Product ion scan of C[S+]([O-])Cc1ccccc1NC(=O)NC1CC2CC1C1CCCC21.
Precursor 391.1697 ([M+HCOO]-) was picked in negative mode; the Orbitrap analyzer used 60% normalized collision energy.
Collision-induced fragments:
> (44.998,100)
> (48.975,26) (HOS-)
> (60.975,15) (CHOS-)
> (62.991,5) (CH3OS-)
> (63.962,12)
> (76.970,10)
> (77.978,2)
> (79.957,10) (O3S-)
> (92.051,11) (C6H6N-)
> (105.059,13) (C7H7N-)
> (106.066,44) (C7H8N-)
> (107.038,11) (C6H5NO-)
> (116.051,13) (C8H6N-)
> (120.046,26) (C7H6NO-)
> (122.061,17) (C7H8NO-)
> (153.026,4) (C7H7NOS-)
> (281.167,5) (C18H21N2O-)
